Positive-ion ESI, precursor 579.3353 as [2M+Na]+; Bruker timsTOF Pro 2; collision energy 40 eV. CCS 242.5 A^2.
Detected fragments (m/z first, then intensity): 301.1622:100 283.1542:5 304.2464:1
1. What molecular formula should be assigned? C14H22N4O2
